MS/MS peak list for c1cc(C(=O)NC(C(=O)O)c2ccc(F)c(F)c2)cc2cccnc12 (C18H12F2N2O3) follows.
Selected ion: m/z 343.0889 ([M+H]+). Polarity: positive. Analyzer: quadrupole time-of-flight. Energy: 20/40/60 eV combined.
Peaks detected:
<msms>
<pt mz="102.0469" intensity="4"/>
<pt mz="128.0499" intensity="5" ann="C9H6N+"/>
<pt mz="129.0578" intensity="75" ann="C9H7N+"/>
<pt mz="155.0610" intensity="8"/>
<pt mz="158.0604" intensity="11" ann="C10H8NO+"/>
<pt mz="173.0714" intensity="22" ann="C10H9N2O+"/>
<pt mz="174.0644" intensity="5"/>
<pt mz="185.0715" intensity="2" ann="C11H9N2O+"/>
<pt mz="297.0843" intensity="38" ann="C17H11F2N2O+"/>
<pt mz="299.0998" intensity="24" ann="C17H13F2N2O+"/>
<pt mz="343.0898" intensity="100" ann="C18H13F2N2O3+"/>
</msms>
Ion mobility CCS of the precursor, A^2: 187.7
